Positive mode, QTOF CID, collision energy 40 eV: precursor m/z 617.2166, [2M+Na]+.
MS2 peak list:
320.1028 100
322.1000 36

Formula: C15H20ClNO3
Rdbe: 6
